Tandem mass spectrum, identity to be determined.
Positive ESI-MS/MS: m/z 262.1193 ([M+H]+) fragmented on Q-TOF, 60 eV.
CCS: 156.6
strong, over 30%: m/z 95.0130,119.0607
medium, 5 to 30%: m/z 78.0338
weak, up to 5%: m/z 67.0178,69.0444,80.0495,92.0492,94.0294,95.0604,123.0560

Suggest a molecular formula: C13H15N3O3. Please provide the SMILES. COC1CC(c2ncc[nH]2)N(C(=O)c2ccoc2)C1. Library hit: 2-[(4R)-1-(furan-3-carbonyl)-4-methoxypyrrolidin-2-yl]-1H-imidazole.
